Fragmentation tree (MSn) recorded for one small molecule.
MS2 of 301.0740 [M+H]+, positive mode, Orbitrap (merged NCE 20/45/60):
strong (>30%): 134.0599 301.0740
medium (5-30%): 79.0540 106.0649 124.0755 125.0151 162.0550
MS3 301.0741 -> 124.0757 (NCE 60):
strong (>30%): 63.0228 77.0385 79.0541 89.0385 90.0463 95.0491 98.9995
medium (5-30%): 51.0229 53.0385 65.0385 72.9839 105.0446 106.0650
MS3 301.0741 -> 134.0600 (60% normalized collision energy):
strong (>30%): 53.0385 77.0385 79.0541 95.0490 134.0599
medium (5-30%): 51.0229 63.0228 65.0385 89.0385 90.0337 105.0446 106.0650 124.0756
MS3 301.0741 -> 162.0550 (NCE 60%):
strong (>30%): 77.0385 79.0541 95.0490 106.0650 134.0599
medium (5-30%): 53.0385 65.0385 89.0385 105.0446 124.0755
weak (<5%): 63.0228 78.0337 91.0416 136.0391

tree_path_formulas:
C16H14ClN2O2+ -(C8H6ClNO)-> C8H8NO+
C16H14ClN2O2+ -(C7H6ClN)-> C9H8NO2+
1. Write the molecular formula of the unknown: C16H13ClN2O2
2. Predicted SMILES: Cc1ccc2oc(C(=O)NCc3ccc(Cl)cc3)cc2n1
